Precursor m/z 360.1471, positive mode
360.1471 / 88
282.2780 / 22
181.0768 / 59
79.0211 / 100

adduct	[M+Na]+
candidate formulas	C13H17F2N9 (+1.1 ppm), C15H23N5O2S (+1.9 ppm), C13H28N3O3PS (-3.0 ppm), C20H20FN3O (-3.4 ppm); 17 CHNOPSFCl formulas within 5 ppm
formula	C15H23N5O2S
groups	sulfonamide, piperidine, imidazole, pyrazole
smiles	CCn1cc(S(=O)(=O)N2CCCC(c3ccn(C)n3)C2)nc1C
instrument	Orbitrap ID-X
collision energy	stepped or merged NCE 20/45/60
